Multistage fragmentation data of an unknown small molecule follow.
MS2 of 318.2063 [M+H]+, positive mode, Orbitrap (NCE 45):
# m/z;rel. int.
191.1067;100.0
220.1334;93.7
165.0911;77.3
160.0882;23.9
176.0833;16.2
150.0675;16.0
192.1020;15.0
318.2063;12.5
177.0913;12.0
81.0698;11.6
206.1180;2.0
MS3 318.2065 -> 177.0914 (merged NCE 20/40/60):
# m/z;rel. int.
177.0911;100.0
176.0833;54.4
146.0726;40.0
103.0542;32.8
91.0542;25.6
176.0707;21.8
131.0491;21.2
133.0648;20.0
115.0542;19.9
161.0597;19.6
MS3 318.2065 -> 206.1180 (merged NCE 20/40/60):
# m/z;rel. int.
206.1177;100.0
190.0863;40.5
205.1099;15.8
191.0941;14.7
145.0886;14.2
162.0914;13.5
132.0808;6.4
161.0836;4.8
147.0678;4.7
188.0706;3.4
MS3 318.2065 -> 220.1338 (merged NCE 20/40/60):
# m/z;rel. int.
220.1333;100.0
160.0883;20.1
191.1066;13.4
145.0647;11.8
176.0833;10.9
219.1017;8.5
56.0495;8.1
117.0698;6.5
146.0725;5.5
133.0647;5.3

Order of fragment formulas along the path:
C19H28NO3+ -(C8H15NO)-> C11H13O2+
C19H28NO3+ -(C7H12O)-> C12H16NO2+
C19H28NO3+ -(C6H10O)-> C13H18NO2+
- Anyone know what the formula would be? C19H27NO3
- Predicted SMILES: COc1cc2c(cc1OC)C1CC(=O)C(CC(C)C)CN1CC2
